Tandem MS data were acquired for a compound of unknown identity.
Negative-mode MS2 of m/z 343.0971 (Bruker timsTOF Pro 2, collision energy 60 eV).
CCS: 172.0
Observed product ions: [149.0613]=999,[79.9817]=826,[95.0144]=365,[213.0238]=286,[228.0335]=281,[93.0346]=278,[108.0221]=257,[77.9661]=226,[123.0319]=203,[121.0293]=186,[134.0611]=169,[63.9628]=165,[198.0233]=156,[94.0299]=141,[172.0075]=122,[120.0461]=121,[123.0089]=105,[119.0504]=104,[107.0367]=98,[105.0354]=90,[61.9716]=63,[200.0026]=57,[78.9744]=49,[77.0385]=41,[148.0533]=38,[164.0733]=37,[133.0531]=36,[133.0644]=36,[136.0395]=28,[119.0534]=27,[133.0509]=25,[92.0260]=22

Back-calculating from [M-H]-, 343.0971 + 1.0073 yields a neutral mass of 344.1044 Da.
Of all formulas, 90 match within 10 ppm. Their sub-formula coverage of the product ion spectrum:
C14H20N2O6S +0.5 ppm, 99%
C16H17N4O3P +1.6 ppm, 91%
C13H18FN4O4P -1.7 ppm, 84%
C15H16N6O2S -3.4 ppm, 92%
C15H22ClN2O3P -3.7 ppm, 85%
Fragment-based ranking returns C14H20N2O6S; error = +0.5 ppm, RDBE = 6.
Product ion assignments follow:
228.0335 C9H10NO4S-, loss of C5H9NO2
213.0238 C9H9O4S-, loss of C5H10N2O2
149.0613 C9H9O2-, loss of C5H10N2O4S
108.0221 C6H4O2-, loss of C8H15N2O4S
93.0346 C6H5O-, loss of C8H14N2O5S
79.9817 H2NO2S-, loss of C14H17NO4
77.9661 NO2S-, loss of C14H19NO4
Putative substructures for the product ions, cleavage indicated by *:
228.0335 *NS(=O)(=O)c1ccc2c(c1)OCCCO2
213.0238 *S(=O)(=O)c1ccc2c(c1)OCCCO2
149.0613 *c1ccc2c(c1)OCCCO2
79.9817 *NS(*)(=O)=O
Match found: C14H20N2O6S / CONC(=O)CCCNS(=O)(=O)c1ccc2c(c1)OCCCO2
